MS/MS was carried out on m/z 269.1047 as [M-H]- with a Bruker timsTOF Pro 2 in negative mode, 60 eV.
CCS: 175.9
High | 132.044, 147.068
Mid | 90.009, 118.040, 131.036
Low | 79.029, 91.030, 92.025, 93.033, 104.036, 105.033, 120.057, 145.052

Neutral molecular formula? C14H14N4O2. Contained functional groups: pyridine; furan; pyrazole. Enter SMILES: Cc1cc(C(=O)N=c2ccnc3n(C)[nH]cc2-3)c(C)o1.
